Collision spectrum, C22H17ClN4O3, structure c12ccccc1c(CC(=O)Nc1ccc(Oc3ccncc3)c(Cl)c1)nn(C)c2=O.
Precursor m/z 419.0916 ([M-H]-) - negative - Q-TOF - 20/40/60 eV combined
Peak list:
BIG PEAKS: 173.0711 [C10H9N2O-] 419.0904 [C22H16ClN4O3-]. MID-SIZE PEAKS: 102.0342 158.0483.
CCS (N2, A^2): 217.6
